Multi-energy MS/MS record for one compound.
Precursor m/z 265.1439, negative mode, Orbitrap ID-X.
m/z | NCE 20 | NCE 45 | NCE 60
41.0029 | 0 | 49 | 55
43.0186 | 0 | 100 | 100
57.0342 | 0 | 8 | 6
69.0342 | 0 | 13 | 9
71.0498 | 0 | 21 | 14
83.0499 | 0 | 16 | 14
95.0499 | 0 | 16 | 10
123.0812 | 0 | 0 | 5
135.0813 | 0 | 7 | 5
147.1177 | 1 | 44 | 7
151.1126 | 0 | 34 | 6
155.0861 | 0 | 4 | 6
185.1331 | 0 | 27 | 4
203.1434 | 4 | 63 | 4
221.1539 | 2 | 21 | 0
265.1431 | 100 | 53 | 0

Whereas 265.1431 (C15H21O4-) is the most intense fragment under gentle conditions, 43.0186 (C2H3O-) prevails under harsh ones.
{"adduct": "[M-H]-", "fragments": "221.1539 C14H21O2-, 203.1434 C14H19O-, 185.1331 C14H17-, 151.1126 C10H15O-, 147.1177 C11H15-, 95.0499 C6H7O-, 83.0499 C5H7O-, 71.0498 C4H7O-", "formula": "C15H22O4", "smiles": "C=C(C(=O)O)C1CC2(C)C(O)CCC23OC1CC3C"}
